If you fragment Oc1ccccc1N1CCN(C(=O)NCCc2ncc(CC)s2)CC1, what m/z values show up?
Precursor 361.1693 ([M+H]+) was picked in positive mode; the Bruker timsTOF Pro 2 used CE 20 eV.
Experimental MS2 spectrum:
m/z|intensidad %|asignación
140.053|3|C7H10NS+
179.119|79|C10H15N2O+
183.059|100|C8H11N2OS+
361.170|8|C18H25N4O2S+
Collision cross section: 194.4
